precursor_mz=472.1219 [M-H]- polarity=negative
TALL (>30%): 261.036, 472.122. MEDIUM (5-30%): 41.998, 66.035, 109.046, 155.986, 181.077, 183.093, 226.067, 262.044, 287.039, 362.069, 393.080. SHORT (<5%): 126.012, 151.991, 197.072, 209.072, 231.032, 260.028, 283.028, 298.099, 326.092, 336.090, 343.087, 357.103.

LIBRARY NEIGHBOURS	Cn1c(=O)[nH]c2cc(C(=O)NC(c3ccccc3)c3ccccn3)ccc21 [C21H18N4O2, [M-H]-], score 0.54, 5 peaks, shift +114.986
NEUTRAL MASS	473.1306
FORMULA	C27H21ClFN3O2
SMILES	Cc1ccc(F)cc1C(=O)Nc1ccc(C(=O)N2Cc3cccn3Cc3ccccc32)c(Cl)c1
NAME	Lixivaptan
INSTRUMENT	Orbitrap ID-X
COLLISION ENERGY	NCE 45
